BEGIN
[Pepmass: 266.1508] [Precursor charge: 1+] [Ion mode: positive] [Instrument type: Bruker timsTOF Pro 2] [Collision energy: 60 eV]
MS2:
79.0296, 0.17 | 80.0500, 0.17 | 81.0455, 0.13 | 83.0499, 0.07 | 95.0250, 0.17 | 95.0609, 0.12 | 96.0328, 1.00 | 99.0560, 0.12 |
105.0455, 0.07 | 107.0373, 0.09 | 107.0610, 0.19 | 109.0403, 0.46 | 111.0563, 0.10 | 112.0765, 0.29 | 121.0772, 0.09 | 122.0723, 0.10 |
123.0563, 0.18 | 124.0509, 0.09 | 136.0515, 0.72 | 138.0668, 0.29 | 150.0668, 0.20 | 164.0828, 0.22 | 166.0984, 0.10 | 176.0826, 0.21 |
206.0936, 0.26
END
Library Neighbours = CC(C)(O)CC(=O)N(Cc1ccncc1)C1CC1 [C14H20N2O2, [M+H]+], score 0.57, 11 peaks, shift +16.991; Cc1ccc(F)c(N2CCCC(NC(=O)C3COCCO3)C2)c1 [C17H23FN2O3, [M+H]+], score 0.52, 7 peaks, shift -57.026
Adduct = [M+H]+
Formula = C13H19N3O3
Groups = methoxy, morpholine, pyrimidine
Smiles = COc1cc(N2CC(C)OC3(CCOC3)C2)ncn1
